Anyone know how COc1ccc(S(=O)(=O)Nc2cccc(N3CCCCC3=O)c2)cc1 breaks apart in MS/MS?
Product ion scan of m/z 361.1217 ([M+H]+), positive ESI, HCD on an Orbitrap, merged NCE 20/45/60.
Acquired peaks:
strong (>30%): 134.0839 361.1208
medium (5-30%): 82.0651 121.0760 133.0761 147.0917 161.1074 162.1152 189.1022 190.1100 295.1443
weak (<5%): 55.0543 119.0729 145.0761 263.1178
